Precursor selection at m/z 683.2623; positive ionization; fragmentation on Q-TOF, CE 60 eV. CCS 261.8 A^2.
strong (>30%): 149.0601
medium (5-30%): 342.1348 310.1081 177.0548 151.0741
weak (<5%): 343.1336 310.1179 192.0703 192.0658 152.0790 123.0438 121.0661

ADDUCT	[2M+H]+
FORMULA	C19H19NO5
PRECURSOR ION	C38H39N2O10+
FRAGMENTS	342.1348 C19H20NO5+; 310.1081 C18H16NO4+; 177.0548 C10H9O3+; 151.0741 C9H11O2+; 149.0601 C9H9O2+
SMILES	COC(=O)c1ccc(CNC(=O)c2ccc3c(c2)OCCCO3)cc1
